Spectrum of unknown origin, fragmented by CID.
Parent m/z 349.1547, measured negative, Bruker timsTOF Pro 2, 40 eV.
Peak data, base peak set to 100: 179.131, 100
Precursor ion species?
[M+Cl]-
Neutral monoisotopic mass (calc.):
314.1855
Calculated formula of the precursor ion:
C16H22ClN6O-
Identify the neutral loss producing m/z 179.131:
C7H7ClN2O
What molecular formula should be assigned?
C16H22N6O
Functional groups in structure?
tertiary amine, urea, pyridine, piperazine, imidazole
Top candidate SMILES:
CCN1CCN(C(=O)Nc2cncc(C)c2)CC1c1ncc[nH]1
